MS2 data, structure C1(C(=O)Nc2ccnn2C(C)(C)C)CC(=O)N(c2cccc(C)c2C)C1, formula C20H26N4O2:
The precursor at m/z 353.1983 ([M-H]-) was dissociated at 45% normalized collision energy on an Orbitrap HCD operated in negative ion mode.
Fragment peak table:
```
{67.030, 10} <C3H3N2->
{82.041, 25} <C3H4N3->
{108.020, 4} <C4H2N3O->
{120.056, 15} <C6H6N3->
{120.081, 7} <C8H10N->
{136.051, 19} <C6H6N3O->
{149.108, 2}
{150.067, 4} <C7H8N3O->
{156.081, 2} <C11H10N->
{164.046, 36} <C7H6N3O2->
{174.092, 8} <C11H12NO->
{176.046, 31} <C8H6N3O2->
{176.119, 3} <C10H14N3->
{192.114, 11} <C10H14N3O->
{202.087, 11} <C12H12NO2->
{214.087, 14} <C13H12NO2->
{220.109, 100} <C11H14N3O2->
```
